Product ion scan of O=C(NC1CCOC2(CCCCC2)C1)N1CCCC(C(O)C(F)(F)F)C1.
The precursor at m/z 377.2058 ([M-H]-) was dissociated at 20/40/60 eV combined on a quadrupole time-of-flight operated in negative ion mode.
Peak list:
83.051 304 C5H7O-
112.075 115 C6H10NO-
182.080 183 C7H11F3NO-
211.146 305
307.203 999 C17H27N2O3-
377.206 359 C18H28F3N2O3-
CCS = 186.8
